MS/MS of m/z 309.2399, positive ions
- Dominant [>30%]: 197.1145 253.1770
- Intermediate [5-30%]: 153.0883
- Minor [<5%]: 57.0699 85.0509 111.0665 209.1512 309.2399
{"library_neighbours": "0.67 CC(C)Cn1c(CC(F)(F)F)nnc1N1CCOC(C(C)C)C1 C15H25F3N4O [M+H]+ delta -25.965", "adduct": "[M+H]+", "neutral_mass": "308.2325", "formula": "C15H28N6O", "precursor_ion": "C15H29N6O+", "fragments": "253.1770 C11H21N6O+, 197.1145 C7H13N6O+, 57.0699 C4H9+", "groups": "morpholine", "smiles": "CCC(C)Nc1nc(NC(C)(C)C)nc(N2CCOCC2)n1", "instrument": "Orbitrap ID-X", "collision_energy": "45% (normalized)"}
